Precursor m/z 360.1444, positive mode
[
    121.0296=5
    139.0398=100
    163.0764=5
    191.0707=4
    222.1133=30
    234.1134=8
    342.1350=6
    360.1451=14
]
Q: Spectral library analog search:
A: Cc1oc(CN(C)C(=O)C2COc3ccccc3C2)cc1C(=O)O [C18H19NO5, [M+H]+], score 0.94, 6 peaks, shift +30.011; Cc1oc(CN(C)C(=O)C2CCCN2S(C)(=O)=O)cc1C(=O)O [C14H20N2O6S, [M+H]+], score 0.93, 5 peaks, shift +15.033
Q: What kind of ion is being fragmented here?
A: [M+H]+
Q: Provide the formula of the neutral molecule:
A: C19H21NO6
Q: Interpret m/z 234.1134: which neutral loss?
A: C6H6O3
Q: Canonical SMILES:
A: COc1ccc2c(c1)OCC(C(=O)N(C)Cc1cc(C(=O)O)c(C)o1)C2
Q: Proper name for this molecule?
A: 5-{[1-(7-methoxy-3,4-dihydro-2H-1-benzopyran-3-yl)-N-methylformamido]methyl}-2-methylfuran-3-carboxylic acid
Q: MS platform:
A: Bruker timsTOF Pro 2
Q: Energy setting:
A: 20 eV
Q: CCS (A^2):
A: 187.3
